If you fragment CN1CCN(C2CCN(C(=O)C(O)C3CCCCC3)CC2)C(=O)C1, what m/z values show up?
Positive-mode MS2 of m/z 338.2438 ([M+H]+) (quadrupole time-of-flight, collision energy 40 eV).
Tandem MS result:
strong (>30%): 82.065 [C5H8N+] 84.081 [C5H10N+] 95.086 [C7H11+] 198.161 [C10H20N3O+]
medium (5-30%): 72.081 [C4H10N+] 89.108 115.087 [C5H11N2O+] 127.123 [C7H15N2+] 153.139 [C9H17N2+] 168.114 [C8H14N3O+] 181.134 [C10H17N2O+] 224.140 [C11H18N3O2+]
CCS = 179.7
